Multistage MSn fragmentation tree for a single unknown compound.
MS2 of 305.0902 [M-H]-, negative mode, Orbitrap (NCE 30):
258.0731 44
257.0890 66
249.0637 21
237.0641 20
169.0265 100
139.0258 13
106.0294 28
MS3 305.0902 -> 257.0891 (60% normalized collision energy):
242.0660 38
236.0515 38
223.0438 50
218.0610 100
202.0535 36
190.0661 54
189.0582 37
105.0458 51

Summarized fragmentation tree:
C16H12F3N2O- -(CHFO)-> C15H11F2N2-
{"formula": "C16H13F3N2O", "smiles": "N#CC1(CC(=O)NCC#Cc2ccc(C(F)(F)F)cc2)CC1"}
